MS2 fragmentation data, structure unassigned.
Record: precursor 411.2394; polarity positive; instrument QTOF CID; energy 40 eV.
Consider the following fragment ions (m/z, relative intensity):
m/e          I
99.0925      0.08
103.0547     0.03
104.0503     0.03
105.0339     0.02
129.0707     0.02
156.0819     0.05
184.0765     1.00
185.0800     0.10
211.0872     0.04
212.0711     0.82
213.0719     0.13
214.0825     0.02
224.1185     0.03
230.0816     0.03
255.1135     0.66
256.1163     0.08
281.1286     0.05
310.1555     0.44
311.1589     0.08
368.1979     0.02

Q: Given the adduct [M+H]+, what is the neutral mass? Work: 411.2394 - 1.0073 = 410.2321 Da.
With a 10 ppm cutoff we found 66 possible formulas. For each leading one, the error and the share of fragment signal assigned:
C23H30N4O3 +0.8 ppm, 91%
C15H34N6O5S +2.4 ppm, 87%
C17H31N8O2P +3.3 ppm, 93%
C16H27FN10O2 +4.6 ppm, 91%
Rather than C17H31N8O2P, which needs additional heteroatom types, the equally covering C23H30N4O3 is selected (+0.8 ppm, RDBE 11).
Peak-by-peak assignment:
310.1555 C18H20N3O2+, loss of C5H11NO
281.1286 C17H17N2O2+, loss of C6H14N2O
255.1135 C15H15N2O2+, loss of C8H16N2O
212.0711 C13H10NO2+, loss of C10H21N3O
184.0765 C12H10NO+, loss of C11H21N3O2
156.0819 C11H10N+, loss of C12H21N3O3
99.0925 C5H11N2+, loss of C18H20N2O3
Result: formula C23H30N4O3, SMILES CCC(C)NC(=O)CN1CCN(C(=O)c2nc(-c3ccccc3)oc2C2CC2)CC1
